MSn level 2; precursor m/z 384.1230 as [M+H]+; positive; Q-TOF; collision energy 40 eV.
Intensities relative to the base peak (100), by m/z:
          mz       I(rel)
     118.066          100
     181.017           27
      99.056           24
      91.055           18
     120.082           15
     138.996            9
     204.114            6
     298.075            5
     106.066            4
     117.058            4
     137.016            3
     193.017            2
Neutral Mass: 383.1149
Candidate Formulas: C19H18ClN5O2 (+2.1 ppm), C13H19F2N3O8 (+4.4 ppm), C11H25Cl2F2N5OS (+8.4 ppm); 131 CHNOPSFCl formulas within 10 ppm
Formula: C19H18ClN5O2
Fragments: 181.017 C8H6ClN2O+, 120.082 C8H10N+, 118.066 C8H8N+, 99.056 C4H7N2O+, 91.055 C7H7+
Diagnostic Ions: 91.055 = benzyl/tropylium
Smiles: O=C1NCCN1Cc1ccccc1NCc1nnc(-c2cccc(Cl)c2)o1
